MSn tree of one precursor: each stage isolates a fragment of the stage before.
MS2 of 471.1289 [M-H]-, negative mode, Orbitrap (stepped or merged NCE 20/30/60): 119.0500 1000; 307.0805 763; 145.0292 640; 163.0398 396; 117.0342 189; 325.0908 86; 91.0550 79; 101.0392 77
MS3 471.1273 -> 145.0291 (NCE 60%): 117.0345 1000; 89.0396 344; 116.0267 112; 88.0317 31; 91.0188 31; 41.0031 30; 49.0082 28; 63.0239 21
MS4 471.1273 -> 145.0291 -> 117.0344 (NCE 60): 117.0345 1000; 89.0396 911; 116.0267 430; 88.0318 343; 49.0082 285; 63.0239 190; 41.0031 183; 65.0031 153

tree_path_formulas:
C24H23O10- -(C15H18O8)-> C9H5O2- -(CO)-> C8H5O-
- Which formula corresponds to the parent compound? C24H24O10
- Structure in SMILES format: OC1C(O)C(COC(=O)C=Cc2ccc(O)cc2)OC(OC(=Cc2ccccc2)C(=O)O)C1O
